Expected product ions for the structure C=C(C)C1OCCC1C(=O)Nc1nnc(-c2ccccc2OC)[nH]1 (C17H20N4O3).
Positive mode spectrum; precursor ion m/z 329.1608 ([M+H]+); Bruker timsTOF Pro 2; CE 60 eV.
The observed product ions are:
77.039[3.9] 78.047[3.0] 84.020[22.2] 91.042[3.7] 107.050[2.9] 119.037[26.1] 120.044[15.1] 134.054[5.1] 146.048[6.4] 148.075[4.0] 174.054[51.3] 176.069[36.9] 191.093[8.1] 202.049[100.0] 217.072[6.8] 227.093[4.2]
Collision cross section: 181.8
